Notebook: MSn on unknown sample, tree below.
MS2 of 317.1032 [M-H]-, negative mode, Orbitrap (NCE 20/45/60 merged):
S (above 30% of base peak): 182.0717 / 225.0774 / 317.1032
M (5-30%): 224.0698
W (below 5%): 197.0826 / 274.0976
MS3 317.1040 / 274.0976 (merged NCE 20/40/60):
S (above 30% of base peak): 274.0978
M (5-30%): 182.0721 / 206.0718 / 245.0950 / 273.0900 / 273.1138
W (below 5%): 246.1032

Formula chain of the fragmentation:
C18H13N4O2-, minus CHNO gives C17H12N3O-
FORMULA: C18H14N4O2
SMILES: Nc1cccc(-c2cc3c(Oc4cccc(O)c4)ncnc3[nH]2)c1
